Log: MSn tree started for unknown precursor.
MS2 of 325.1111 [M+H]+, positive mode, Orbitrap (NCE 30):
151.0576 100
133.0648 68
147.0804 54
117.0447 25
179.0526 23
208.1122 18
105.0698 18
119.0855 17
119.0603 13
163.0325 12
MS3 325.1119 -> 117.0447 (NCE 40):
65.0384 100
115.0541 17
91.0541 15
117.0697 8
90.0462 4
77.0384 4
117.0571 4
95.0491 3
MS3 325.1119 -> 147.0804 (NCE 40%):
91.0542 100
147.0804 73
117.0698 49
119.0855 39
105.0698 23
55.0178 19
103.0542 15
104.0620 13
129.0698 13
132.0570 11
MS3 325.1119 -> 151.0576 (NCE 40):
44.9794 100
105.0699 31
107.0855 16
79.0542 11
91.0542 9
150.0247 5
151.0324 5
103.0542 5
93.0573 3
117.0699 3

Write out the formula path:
C17H17N4OS+ -(C7H6N4S)-> C10H11O+
C17H17N4OS+ -(C8H6N4O)-> C9H11S+
Formula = C17H16N4OS
Smiles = Cc1ccc(C)c(C(=O)CSc2nnnn2-c2ccccc2)c1
